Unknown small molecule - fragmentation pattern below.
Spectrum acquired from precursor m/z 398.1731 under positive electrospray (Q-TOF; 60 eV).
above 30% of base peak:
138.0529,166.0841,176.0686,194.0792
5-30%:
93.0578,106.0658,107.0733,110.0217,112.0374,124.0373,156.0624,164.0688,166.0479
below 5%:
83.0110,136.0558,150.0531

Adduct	[M+H]+
Neutral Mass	397.1647
Precursor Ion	C16H27F3N3O3S+
Fragments	194.0792 C8H11F3NO+, 176.0686 C8H9F3N+, 166.0841 C7H11F3N+, 138.0529 C5H7F3N+, 110.0217 C3H3F3N+
Formula	C16H26F3N3O3S
Rdbe	4
Groups	amide; tertiary amine; sulfonamide; piperidine; trifluoromethyl
Name	N-cyclopentyl-1-[1-(2,2,2-trifluoroethyl)piperidine-4-carbonyl]azetidine-3-sulfonamide
Smiles	N1(CC(F)(F)F)CCC(C(=O)N2CC(S(=O)(=O)NC3CCCC3)C2)CC1
